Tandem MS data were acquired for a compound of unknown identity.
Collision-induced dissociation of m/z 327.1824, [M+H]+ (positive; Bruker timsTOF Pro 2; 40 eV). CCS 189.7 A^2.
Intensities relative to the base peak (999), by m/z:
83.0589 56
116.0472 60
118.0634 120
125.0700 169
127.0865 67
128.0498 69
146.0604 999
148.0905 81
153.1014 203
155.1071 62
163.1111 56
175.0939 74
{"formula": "C18H22N4O2", "smiles": "C1(c2cnn(C)c2)CN(CCOc2ccc(C#N)cc2)CC1CO"}
